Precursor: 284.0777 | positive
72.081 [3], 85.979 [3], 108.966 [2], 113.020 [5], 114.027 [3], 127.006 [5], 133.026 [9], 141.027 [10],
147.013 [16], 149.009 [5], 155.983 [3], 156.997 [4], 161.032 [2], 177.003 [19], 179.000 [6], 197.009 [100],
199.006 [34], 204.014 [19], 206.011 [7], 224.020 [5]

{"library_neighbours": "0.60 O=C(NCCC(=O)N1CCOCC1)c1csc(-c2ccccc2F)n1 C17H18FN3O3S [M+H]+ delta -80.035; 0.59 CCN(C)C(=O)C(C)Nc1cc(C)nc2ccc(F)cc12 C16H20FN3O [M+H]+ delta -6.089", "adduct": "[M+H]+", "neutral_mass": "283.0699", "formula": "C10H13ClF3N3O", "groups": "amide; pyrazole; trifluoromethyl; aryl chloride", "smiles": "CCCNC(=O)Cn1nc(C(F)(F)F)c(Cl)c1C", "instrument": "Bruker timsTOF Pro 2", "collision_energy": "40 eV", "ccs": "158.3"}
